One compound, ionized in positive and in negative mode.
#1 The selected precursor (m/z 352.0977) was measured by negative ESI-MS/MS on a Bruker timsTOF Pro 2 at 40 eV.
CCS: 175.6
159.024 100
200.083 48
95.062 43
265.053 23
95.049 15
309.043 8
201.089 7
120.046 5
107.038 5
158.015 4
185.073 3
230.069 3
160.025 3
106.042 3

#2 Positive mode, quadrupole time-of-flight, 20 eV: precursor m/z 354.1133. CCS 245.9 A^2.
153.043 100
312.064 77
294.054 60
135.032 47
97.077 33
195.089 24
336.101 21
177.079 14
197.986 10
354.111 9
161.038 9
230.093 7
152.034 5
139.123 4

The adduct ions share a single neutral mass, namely 353.1050 from 352.0977 as [M-H]-, 353.1060 from 354.1133 as [M+H]+.
Chemical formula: C15H19N3O5S
What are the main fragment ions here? from the [M+H]+ precursor, 336.101 C15H18N3O4S+; 312.064 C12H14N3O5S+; 294.054 C12H12N3O4S+; 135.032 C7H5NO2+; 97.077 C5H9N2+
Enter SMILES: Cc1cnn(C)c1S(=O)(=O)Nc1cccc(C(=O)O)c1OC(C)C
